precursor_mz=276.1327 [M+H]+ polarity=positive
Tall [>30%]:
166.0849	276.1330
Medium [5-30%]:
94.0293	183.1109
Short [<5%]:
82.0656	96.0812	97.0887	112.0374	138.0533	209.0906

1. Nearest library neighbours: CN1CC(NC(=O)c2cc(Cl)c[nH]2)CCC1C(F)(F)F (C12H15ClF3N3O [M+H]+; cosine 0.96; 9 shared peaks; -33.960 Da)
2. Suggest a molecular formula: C12H16F3N3O
3. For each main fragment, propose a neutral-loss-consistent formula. 209.0906 C8H12F3N2O+, 183.1109 C7H14F3N2+, 166.0849 C7H11F3N+, 138.0533 C5H7F3N+, 96.0812 C6H10N+, 94.0293 C5H4NO+, 82.0656 C5H8N+
4. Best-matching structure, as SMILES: CN1CC(NC(=O)c2ccc[nH]2)CCC1C(F)(F)F
5. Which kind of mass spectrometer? Bruker timsTOF Pro 2
6. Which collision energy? stepped 20/40/60 eV
7. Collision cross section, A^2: 155.5
